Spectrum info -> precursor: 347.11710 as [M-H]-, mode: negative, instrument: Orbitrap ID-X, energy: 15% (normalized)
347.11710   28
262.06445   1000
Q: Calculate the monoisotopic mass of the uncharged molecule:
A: 348.1256
Q: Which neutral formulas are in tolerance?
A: C16H23ClF2N2S (+1.5 ppm), C16H20N4O3S (-3.5 ppm), C16H26ClO4P (-3.9 ppm); 42 CHNOPSFCl formulas within 5 ppm
Q: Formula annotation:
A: C16H20N4O3S
Q: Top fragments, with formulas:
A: 262.06445 C12H12N3O2S-
Q: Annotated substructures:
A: aniline nitrogen, sulfonamide, urea, benzene ring, pyridine
Q: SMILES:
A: Cc1cccc(Nc2ccncc2S(=O)(=O)NC(=O)NC(C)C)c1
Q: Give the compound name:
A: Torasemide
